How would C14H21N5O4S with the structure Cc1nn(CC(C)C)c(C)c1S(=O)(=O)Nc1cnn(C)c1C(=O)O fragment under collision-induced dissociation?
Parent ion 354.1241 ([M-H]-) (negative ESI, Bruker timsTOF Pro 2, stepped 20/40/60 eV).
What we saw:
[94.053, 3]
[95.060, 2] C5H7N2-
[151.124, 41] C9H15N2-
[158.015, 4]
[215.086, 30] C9H15N2O2S-
[295.110, 3]
[310.135, 100] C13H20N5O2S-
[354.124, 13] C14H20N5O4S-
Collision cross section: 182.8
